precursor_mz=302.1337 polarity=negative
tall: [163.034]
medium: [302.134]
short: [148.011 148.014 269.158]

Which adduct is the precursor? [M-H]-. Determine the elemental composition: C16H21N3OS. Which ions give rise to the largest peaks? 163.034 C8H7N2S-. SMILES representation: CC(Sc1cc(C#N)ccn1)C(=O)NC1CCCCC1C. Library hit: 2-[(4-cyanopyridin-2-yl)sulfanyl]-N-(2-methylcyclohexyl)propanamide. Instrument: Bruker timsTOF Pro 2. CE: 20 eV. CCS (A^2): 176.2.
